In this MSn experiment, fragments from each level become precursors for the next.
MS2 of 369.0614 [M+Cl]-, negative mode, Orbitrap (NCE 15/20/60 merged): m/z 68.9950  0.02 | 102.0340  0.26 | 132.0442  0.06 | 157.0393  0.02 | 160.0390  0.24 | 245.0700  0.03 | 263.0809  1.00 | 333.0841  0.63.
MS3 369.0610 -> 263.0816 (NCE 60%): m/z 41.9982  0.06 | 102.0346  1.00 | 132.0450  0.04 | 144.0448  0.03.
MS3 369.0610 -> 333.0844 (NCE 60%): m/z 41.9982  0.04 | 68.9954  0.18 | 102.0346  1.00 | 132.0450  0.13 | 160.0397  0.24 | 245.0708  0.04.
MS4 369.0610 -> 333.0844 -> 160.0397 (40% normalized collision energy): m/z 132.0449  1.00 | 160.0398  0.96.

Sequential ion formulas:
C17H13ClF3N2O2- -(CH2ClF3)-> C16H11N2O2-
C17H13ClF3N2O2- -(ClH)-> C17H12F3N2O2- -(C8H6F3N)-> C9H6NO2-
What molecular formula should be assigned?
C17H13F3N2O2
Annotated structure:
N#Cc1cccc(C(=O)NCC(O)(c2ccccc2)C(F)(F)F)c1
